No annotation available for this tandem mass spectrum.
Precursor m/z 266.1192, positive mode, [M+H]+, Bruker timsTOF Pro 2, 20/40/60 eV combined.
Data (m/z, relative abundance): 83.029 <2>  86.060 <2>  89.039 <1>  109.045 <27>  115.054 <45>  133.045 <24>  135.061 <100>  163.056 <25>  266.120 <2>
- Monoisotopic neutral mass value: 265.1114
- Which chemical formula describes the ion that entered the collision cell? C14H17FNO3+
- Major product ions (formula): 163.056 C10H8FO+; 135.061 C9H8F+; 133.045 C9H6F+; 115.054 C9H7+; 109.045 C7H6F+
- The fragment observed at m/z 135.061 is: C9H8F+
- What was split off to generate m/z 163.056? C4H9NO2
- What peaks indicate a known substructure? 109.045 = fluorobenzyl
- Which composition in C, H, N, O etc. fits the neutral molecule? C14H16FNO3
- Unsaturation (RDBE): 7
- What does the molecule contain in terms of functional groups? carboxylic acid; amide; benzene ring; aryl fluoride
- Assigned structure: O=C(O)CCCNC(=O)C1(c2ccccc2F)CC1
